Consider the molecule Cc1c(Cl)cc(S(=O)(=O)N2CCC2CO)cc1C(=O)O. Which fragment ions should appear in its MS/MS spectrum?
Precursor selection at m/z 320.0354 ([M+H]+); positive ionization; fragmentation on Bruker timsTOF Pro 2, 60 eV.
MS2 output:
STRONG, > 30 %	77.039 [C6H5+]
MEDIUM, 5–30 %	70.065 [C4H8N+] / 89.039 [C7H5+] / 113.016 [C6H6Cl+] / 122.999 [C7H4Cl+] / 125.016 [C7H6Cl+] / 141.011 [C7H6ClO+] / 169.004 [C8H6ClO2+]
WEAK, ≤ 5 %	90.048 [C7H6+] / 105.036 / 140.027
Ion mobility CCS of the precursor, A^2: 168.3
